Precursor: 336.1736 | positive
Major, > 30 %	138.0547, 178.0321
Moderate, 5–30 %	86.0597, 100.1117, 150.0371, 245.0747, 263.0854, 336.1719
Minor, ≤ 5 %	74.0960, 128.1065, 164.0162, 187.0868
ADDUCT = [M+H]+
FORMULA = C17H25N3O2S
PRECURSOR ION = C17H26N3O2S+
FRAGMENTS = 263.0854 C13H15N2O2S+; 178.0321 C9H8NOS+; 138.0547 C7H8NO2+
GROUPS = amide; lactam; tertiary amine; thioether; benzene ring
SMILES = CCN(CC)CCNC(=O)CC1CSc2ccccc2NC1=O
INSTRUMENT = Orbitrap ID-X
COLLISION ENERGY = 45% (normalized)
